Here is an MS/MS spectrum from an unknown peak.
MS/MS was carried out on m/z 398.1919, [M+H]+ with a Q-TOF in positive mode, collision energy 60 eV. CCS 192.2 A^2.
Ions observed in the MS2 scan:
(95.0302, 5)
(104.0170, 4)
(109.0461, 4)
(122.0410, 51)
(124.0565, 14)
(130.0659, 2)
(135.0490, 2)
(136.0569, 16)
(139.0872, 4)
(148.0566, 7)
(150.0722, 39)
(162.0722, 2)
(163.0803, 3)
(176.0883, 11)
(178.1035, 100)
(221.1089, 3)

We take [M+H]+, so the intact neutral weighs 398.1919 - 1.0073 = 397.1846 Da.
Mass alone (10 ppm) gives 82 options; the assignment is C19H28FN3O3S, error +2.7 ppm, RDBE 7.
Breaking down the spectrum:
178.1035 C11H13FN+, loss of C8H16N2O3S
176.0883 C11H11FN+, loss of C8H18N2O3S
150.0722 C9H9FN+, loss of C10H20N2O3S
148.0566 C9H7FN+, loss of C10H22N2O3S
136.0569 C8H7FN+, loss of C11H22N2O3S
124.0565 C7H7FN+, loss of C12H22N2O3S
122.0410 C7H5FN+, loss of C12H24N2O3S
109.0461 C7H6F+, loss of C12H23N3O3S; fluorobenzyl
95.0302 C6H4F+, loss of C13H25N3O3S
Cleaved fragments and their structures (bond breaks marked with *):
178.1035 *C1CCCN(c2ccccc2F)C1
176.0883 *C1CCCN(c2ccccc2F)C1
95.0302 *c1ccccc1F
Annotation: CC1(C)CCN(C(=O)NC2CCCN(c3ccccc3F)C2)CCS1(=O)=O, C19H28FN3O3S
